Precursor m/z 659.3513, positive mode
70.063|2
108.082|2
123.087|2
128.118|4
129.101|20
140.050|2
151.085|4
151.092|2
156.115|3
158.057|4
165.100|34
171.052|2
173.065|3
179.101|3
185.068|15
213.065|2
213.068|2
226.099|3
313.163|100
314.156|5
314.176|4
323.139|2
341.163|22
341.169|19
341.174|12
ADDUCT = [2M+Na]+
NEUTRAL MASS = 318.1804
FORMULA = C15H22N6O2
SMILES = CNCC(O)CN(C)C(=O)Cn1nnc(-c2ccc(C)cc2)n1
INSTRUMENT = Bruker timsTOF Pro 2
COLLISION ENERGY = 40 eV
CCS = 248.5
